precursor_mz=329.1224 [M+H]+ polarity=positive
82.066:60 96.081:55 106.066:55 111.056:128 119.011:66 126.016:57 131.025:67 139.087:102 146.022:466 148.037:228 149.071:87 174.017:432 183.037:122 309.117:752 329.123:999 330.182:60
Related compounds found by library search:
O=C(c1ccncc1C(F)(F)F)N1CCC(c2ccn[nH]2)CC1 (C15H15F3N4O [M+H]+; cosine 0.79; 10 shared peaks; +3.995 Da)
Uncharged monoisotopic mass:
328.1147
Candidate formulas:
C14H15F3N4O2 (+1.3 ppm), C10H25N4O2PS2 (-1.6 ppm), C13H20ClF3N2O2 (-4.3 ppm), C11H16N6O6 (+6.1 ppm); 61 CHNOPSFCl formulas within 10 ppm
Chemical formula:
C14H15F3N4O2
Chemical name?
(3aR,7aS)-1-methyl-5-[3-(trifluoromethyl)pyridine-4-carbonyl]-octahydro-1H-imidazo[4,5-c]pyridin-2-one
SMILES:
FC(F)(F)c1cnccc1C(=O)N1CCC2C(C1)NC(=O)N2C
Which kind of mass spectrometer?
Bruker timsTOF Pro 2
Energy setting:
stepped 20/40/60 eV
Collision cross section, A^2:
169.7
